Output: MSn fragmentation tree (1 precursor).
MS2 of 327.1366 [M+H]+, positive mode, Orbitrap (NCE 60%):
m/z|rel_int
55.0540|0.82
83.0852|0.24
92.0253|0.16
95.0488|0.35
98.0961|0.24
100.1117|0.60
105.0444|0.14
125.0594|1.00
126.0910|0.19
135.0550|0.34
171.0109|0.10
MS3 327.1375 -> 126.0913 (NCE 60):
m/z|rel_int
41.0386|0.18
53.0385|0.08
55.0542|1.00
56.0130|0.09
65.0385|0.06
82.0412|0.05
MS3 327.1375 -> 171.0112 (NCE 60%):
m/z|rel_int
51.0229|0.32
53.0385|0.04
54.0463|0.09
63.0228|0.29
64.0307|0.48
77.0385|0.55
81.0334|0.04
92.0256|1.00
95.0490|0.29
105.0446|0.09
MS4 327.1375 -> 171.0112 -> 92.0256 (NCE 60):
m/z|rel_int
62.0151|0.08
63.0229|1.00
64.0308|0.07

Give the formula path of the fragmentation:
C15H23N2O4S+ -(C8H11NO3S)-> C7H12NO+
C15H23N2O4S+ -(C8H16N2O)-> C7H7O3S+ -(CH3O2S)-> C6H4O+
{"formula": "C15H22N2O4S", "smiles": "COc1cccc(S(=O)(=O)NCC(=O)N2CCCCCC2)c1"}
